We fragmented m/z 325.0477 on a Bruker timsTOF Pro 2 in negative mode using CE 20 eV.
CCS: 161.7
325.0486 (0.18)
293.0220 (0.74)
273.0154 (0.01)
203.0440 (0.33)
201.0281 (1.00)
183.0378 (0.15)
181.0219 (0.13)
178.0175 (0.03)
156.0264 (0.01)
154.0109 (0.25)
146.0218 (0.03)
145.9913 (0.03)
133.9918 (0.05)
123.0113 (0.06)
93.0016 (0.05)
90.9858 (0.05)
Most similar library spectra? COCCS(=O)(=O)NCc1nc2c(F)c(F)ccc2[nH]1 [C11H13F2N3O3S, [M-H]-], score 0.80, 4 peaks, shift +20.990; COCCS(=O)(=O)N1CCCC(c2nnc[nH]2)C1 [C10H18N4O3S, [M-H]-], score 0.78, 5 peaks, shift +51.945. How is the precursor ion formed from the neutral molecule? [M-H]-. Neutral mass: 326.0548. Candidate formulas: C9H16ClFN6S2 (-0.2 ppm), C11H13F3N2O4S (+0.5 ppm), C16H10F4O3 (-5.0 ppm), C11H14ClF3N4S (-9.2 ppm); 102 CHNOPSFCl formulas within 10 ppm. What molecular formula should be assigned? C11H13F3N2O4S. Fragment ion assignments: 293.0220 C10H8F3N2O3S-, 203.0440 C8H6F3N2O-, 201.0281 C8H4F3N2O-, 183.0378 C8H5F2N2O-, 181.0219 C8H3F2N2O-, 154.0109 C7H2F2NO-, 123.0113 C3H7O3S-, 93.0016 C2H5O2S-. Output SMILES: COCCS(=O)(=O)NCC(=O)Nc1ccc(F)c(F)c1F. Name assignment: 2-(2-methoxyethanesulfonamido)-N-(2,3,4-trifluorophenyl)acetamide.
